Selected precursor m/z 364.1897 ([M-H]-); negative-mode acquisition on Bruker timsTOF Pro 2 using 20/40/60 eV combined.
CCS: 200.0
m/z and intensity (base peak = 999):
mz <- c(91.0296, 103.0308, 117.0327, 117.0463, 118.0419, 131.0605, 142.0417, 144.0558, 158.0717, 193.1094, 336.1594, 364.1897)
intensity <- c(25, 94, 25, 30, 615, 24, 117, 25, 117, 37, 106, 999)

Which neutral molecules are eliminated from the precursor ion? C2H4 (ethylene) to 336.1594. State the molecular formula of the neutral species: C19H23N7O. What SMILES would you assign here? C1CC(Nc2ccnc(C#N)c2)CN1c1nc(C(=O)N(C)C)nc(C)c1C.
